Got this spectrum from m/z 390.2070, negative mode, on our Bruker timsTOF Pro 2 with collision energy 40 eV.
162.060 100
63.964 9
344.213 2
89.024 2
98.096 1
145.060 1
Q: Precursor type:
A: [M+HCOO]-
Q: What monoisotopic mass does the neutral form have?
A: 345.2086
Q: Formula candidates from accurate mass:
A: C16H31N3O3S (+0.5 ppm), C14H28FN7S (-6.7 ppm), C18H29F2NO3 (-8.0 ppm); 24 CHNOPSFCl formulas within 10 ppm
Q: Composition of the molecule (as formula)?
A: C16H31N3O3S
Q: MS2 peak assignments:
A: 162.060 C6H12NO2S-, 63.964 O2S-
Q: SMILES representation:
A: O=C(NCC1N(C)CCCC1(C)C)N1CCS(=O)(=O)CC(C)C1
